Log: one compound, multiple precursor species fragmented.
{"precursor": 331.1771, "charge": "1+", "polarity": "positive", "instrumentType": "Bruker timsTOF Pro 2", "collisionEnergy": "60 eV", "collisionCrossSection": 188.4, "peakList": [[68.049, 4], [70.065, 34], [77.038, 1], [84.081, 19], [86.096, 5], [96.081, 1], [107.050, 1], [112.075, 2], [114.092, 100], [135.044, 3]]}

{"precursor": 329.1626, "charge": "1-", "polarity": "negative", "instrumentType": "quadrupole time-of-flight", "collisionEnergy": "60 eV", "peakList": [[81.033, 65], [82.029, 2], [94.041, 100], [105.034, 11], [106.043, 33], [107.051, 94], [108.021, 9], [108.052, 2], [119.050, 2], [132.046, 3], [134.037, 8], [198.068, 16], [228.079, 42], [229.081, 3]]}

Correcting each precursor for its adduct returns 330.1698 from 331.1771 as [M+H]+; 330.1699 from 329.1626 as [M-H]-.
1. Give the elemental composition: C17H22N4O3
2. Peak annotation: from the [M+H]+ precursor, 114.092 C6H12NO+; 86.096 C5H12N+; 84.081 C5H10N+; 70.065 C4H8N+; 68.049 C4H6N+
3. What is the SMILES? Cc1ccc(O)c(C(=O)Nc2cnn(CCN3CCOCC3)c2)c1
4. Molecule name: 2-hydroxy-5-methyl-N-{1-[2-(morpholin-4-yl)ethyl]-1H-pyrazol-4-yl}benzamide
